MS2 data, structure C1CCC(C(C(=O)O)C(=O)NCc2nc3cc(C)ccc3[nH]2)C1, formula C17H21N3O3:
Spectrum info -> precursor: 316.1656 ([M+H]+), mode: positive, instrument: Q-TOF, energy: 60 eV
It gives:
+++ (>30%):
145.077 [C9H9N2+]
++ (5-30%):
118.066 [C8H8N+] / 91.055 [C7H7+]
+ (<5%):
116.050 [C8H6N+] / 144.069 [C9H8N2+] / 117.058 [C8H7N+] / 81.071 [C6H9+]
Ion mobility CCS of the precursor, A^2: 178.9
